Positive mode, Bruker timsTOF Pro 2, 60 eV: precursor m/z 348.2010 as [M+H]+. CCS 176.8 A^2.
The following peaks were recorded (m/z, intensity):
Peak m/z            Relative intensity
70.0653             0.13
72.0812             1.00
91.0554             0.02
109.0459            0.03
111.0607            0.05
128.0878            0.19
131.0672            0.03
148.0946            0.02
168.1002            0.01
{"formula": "C15H24F3N5O", "smiles": "C1(C(F)(F)F)CCN(C(=O)Nc2ccn(CCN(C)C)n2)C1(C)C", "name": "N-{1-[2-(dimethylamino)ethyl]-1H-pyrazol-3-yl}-2,2-dimethyl-3-(trifluoromethyl)pyrrolidine-1-carboxamide"}
